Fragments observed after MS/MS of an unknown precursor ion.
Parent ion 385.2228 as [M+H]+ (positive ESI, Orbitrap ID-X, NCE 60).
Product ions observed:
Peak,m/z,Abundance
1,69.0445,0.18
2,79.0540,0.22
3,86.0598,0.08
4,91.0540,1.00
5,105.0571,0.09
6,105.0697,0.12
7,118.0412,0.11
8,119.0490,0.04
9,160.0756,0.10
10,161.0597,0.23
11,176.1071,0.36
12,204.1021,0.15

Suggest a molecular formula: C21H28N4O3. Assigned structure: O=C(c1ccc(CNC2CC(Cn3cccn3)CC2O)cc1)N1CCOCC1.
